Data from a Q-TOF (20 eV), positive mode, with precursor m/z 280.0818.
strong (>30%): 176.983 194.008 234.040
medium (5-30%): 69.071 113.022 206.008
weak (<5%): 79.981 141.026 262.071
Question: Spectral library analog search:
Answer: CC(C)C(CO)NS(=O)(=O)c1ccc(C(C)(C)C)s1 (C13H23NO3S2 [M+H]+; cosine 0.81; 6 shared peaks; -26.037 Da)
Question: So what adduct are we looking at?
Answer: [M+H]+
Question: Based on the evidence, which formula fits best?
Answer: C11H15F2NO3S
Question: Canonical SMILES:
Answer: CCC(CCO)NS(=O)(=O)c1ccc(F)c(F)c1
Question: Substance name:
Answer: 3,4-difluoro-N-(1-hydroxypentan-3-yl)benzene-1-sulfonamide
